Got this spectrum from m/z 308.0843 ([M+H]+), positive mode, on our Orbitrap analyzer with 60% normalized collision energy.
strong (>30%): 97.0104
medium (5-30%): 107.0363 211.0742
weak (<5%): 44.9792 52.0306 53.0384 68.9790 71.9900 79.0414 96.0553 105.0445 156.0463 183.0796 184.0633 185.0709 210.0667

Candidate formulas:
C19H14ClNO (+2.1 ppm), C11H15ClF5NO (+2.6 ppm), C17H13N3OS (-3.0 ppm); 29 CHNOPSFCl formulas within 5 ppm
Molecular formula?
C17H13N3OS
Assign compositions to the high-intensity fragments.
211.0742 C12H9N3O+, 105.0445 C6H5N2+, 97.0104 C5H5S+, 79.0414 C5H5N+
Which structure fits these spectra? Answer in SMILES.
c1cncc(-c2nc3cc(NCc4cccs4)ccc3o2)c1
